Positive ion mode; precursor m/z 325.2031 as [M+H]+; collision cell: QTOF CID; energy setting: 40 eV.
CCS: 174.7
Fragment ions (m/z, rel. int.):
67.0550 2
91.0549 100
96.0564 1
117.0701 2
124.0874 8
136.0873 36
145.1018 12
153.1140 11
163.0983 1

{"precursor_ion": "C19H25N4O+", "fragments": "153.1140 C7H13N4+; 145.1018 C11H13+; 136.0873 C7H10N3+; 124.0874 C6H10N3+; 91.0549 C7H7+", "formula": "C19H24N4O", "groups": "amide; benzene ring", "smiles": "O=C(NCCc1nncn1C1CC1)C1(Cc2ccccc2)CCC1"}
